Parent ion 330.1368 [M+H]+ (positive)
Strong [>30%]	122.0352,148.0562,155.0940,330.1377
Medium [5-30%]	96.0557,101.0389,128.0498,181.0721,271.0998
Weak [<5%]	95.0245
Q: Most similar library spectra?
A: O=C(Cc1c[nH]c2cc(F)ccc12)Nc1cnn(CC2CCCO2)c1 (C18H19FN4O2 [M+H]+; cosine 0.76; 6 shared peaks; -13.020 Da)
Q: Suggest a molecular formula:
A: C16H16FN5O2
Q: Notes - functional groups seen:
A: amide; benzene ring; indole; pyrazole; aryl fluoride
Q: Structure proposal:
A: CNC(=O)Cn1cc(NC(=O)Cc2c[nH]c3cc(F)ccc23)cn1
Q: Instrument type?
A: Bruker timsTOF Pro 2
Q: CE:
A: 20/40/60 eV combined
Q: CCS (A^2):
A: 183.5
